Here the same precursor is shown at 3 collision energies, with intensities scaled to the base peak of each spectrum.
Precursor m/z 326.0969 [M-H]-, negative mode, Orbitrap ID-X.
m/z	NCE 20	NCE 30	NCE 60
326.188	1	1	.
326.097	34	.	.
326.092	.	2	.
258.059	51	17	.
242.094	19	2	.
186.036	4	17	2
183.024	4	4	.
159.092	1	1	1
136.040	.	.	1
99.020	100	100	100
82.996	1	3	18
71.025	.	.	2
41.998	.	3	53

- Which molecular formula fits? C17H17N3O2S
- SMILES: C(CNC(=O)CNC(=O)c1cccs1)c1c[nH]c2ccccc12
